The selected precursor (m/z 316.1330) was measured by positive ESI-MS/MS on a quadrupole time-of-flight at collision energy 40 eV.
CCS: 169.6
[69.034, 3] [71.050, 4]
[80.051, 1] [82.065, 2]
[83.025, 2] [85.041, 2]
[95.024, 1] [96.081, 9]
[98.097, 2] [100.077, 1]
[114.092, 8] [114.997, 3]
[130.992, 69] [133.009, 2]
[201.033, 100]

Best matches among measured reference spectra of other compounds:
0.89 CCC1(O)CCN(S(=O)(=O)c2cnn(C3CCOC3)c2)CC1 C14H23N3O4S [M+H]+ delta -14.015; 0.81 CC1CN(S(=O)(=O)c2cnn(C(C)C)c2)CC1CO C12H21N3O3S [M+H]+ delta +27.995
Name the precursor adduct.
[M+H]+
Monoisotopic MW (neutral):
315.1253
Formula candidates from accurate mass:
C13H21N3O4S (+1.4 ppm), C12H23ClFNO5 (+2.7 ppm), C16H20F3NS (-3.6 ppm), C10H20ClF2N5O2 (-5.2 ppm); 46 CHNOPSFCl formulas within 10 ppm
Neutral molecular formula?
C13H21N3O4S
Assign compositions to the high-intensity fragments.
201.033 C7H9N2O3S+; 130.992 C3H3N2O2S+; 114.092 C6H12NO+; 96.081 C6H10N+; 71.050 C4H7O+
Neutral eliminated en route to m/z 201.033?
C6H13NO
Which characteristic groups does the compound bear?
alcohol, sulfonamide, pyrrolidine, pyrazole
Compound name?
[(3S,4S)-4-methyl-1-{[1-(oxolan-3-yl)-1H-pyrazol-4-yl]sulfonyl}pyrrolidin-3-yl]methanol
Which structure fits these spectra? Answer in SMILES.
CC1CN(S(=O)(=O)c2cnn(C3CCOC3)c2)CC1CO
